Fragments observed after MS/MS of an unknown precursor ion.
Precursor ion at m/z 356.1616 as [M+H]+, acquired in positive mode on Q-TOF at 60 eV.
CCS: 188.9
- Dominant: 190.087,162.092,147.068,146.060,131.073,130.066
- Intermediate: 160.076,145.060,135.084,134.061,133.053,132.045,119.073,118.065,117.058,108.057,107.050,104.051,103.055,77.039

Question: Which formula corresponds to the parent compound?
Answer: C19H21N3O4
Question: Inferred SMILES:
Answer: COc1cccc(N2CC(NC(=O)c3noc4c3CCCC4)CC2=O)c1
Question: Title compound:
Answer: N-[1-(3-methoxyphenyl)-5-oxopyrrolidin-3-yl]-4,5,6,7-tetrahydro-1,2-benzoxazole-3-carboxamide
